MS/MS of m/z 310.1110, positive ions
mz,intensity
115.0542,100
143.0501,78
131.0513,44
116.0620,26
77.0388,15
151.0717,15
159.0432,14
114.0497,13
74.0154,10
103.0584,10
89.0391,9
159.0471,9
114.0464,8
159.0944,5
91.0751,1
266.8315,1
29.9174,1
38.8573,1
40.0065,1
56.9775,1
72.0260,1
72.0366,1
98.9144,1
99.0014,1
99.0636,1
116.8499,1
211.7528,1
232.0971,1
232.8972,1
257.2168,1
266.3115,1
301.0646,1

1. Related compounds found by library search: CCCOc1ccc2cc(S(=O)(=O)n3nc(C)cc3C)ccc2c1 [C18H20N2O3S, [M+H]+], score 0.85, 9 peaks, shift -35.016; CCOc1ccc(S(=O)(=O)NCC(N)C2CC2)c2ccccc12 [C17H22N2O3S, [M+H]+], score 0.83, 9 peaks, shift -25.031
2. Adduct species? [M+H]+
3. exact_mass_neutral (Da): 309.1035
4. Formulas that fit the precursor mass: C15H19NO4S (+0.8 ppm), C14H17FN3O2P (-1.7 ppm), C7H19Cl2F2N7 (-3.2 ppm), C8H19F3N3O4P (-9.1 ppm); 42 CHNOPSFCl formulas within 10 ppm
5. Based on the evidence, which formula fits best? C15H19NO4S
6. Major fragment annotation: 143.0501 C10H7O+, 116.0620 C9H8+, 115.0542 C9H7+, 114.0464 C9H6+, 77.0388 C6H5+
7. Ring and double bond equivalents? 7
8. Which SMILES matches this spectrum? CCOc1ccc(S(=O)(=O)NCC(C)O)c2ccccc12
9. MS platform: Bruker timsTOF Pro 2
10. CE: 60 eV
11. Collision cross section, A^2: 177.0
